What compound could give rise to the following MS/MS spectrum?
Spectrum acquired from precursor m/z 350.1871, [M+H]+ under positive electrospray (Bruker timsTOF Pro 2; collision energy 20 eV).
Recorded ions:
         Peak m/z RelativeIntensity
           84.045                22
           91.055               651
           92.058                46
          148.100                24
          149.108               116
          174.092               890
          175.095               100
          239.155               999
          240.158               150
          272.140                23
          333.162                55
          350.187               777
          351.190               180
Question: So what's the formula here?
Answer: C21H23N3O2
Question: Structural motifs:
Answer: amide, lactam, aniline nitrogen, benzene ring
Question: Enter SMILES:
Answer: N1(Cc2ccccc2)CCCN(C(=O)C2CCC(=O)N2)c2ccccc21
